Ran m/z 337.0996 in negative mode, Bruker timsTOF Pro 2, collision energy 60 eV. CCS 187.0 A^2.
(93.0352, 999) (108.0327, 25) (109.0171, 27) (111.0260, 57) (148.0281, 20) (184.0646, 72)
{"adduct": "[M-H]-", "formula": "C19H15FN2O3", "smiles": "O=C(COc1ccccc1)Nc1ccc(Oc2ccc(F)cc2)nc1"}
